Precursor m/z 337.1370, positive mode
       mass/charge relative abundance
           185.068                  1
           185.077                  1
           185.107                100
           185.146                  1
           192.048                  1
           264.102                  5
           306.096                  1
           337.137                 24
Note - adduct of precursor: [M+H]+
Neutral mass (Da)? 336.1296
Formula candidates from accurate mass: C20H20N2OS (+0.3 ppm), C12H22ClFN6S (-0.6 ppm), C18H25O2PS (-4.7 ppm), C12H24F3O5P (-4.8 ppm), C13H17FN8S (+4.9 ppm); 32 CHNOPSFCl formulas within 5 ppm
What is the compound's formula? C20H20N2OS
Write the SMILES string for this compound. CN=C(SCC(=O)c1ccccc1)c1c(C)n(C)c2ccccc12
Name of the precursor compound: 2-oxo-2-phenylethyl N,1,2-trimethyl-1H-indole-3-carbimidothioate
Instrument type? Orbitrap ID-X
CE: 20% (normalized)
